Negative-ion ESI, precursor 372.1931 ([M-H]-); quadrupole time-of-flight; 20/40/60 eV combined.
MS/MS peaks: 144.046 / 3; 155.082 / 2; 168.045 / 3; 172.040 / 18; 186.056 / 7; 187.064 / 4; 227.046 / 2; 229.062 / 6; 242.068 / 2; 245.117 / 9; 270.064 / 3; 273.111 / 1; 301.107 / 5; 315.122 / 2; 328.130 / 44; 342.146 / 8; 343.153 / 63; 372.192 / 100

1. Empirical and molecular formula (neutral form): C20H27N3O4
2. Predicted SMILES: c12cc(C(=O)NCC(=O)NC(C)(C)C)[nH]c1c1c(cc2OCC)CC(C)O1
